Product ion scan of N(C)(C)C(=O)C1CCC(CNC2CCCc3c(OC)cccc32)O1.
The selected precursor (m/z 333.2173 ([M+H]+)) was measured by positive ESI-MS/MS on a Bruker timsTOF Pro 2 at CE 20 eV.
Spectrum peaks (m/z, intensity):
333.2181:32 173.1292:100 161.0967:54 156.1026:19
Ion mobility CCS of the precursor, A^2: 180.8
